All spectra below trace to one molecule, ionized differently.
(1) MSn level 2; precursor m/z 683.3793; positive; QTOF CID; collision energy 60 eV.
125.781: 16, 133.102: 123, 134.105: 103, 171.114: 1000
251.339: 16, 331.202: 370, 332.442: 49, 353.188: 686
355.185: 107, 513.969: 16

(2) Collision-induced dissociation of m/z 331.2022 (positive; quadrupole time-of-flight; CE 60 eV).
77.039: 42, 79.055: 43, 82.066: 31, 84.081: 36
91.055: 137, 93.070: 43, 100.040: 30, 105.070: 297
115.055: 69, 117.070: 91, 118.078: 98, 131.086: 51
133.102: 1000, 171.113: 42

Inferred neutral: 330.1950 from 683.3793 as [2M+Na]+; 330.1949 from 331.2022 as [M+H]+
Composition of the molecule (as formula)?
C19H26N2O3
Q: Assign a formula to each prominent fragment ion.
from the [2M+Na]+ precursor, 133.102 C10H13+
SMILES:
Cc1cc(C)c(CC(=O)N2CCC(CN3CCOC3=O)C2)c(C)c1
